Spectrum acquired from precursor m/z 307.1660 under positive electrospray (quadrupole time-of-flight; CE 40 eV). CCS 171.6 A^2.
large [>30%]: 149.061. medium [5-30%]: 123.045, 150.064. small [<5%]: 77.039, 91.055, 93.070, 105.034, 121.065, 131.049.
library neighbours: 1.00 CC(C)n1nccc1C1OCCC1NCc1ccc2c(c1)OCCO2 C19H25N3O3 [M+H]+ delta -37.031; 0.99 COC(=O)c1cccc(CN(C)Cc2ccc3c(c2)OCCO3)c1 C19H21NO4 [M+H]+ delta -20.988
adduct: [M+H]+
neutral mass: 306.1580
formula: C16H22N2O4
fragments: 149.061 C9H9O2+, 123.045 C7H7O2+, 121.065 C8H9O+
smiles: COCC1(C(N)=O)CCCN1Cc1ccc2c(c1)OCCO2
